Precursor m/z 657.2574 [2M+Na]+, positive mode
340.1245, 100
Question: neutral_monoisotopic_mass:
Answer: 317.1340
Question: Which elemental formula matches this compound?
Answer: C17H17F2N3O
Question: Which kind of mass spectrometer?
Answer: Bruker timsTOF Pro 2
Question: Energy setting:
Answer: 40 eV
Question: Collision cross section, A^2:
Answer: 249.7
